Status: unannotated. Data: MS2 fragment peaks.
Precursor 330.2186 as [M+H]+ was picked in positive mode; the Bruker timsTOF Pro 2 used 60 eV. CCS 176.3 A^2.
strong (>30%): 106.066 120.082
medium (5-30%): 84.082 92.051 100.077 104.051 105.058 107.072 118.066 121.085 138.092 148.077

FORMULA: C19H27N3O2
SMILES: CC(CC(=O)N1CCC(N2CCCCC2=O)CC1)c1ccncc1
